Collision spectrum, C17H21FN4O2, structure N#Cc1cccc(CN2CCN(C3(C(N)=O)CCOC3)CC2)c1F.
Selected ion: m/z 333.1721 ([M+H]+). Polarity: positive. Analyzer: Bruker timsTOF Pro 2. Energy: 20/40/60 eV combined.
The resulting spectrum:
dominant: m/z 333.1723,288.1514,154.1105
intermediate: m/z 217.1011,189.0828,134.0407,112.0760
minor: m/z 260.1195,232.1246,220.1245,216.0932,177.0822
Collision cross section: 175.6
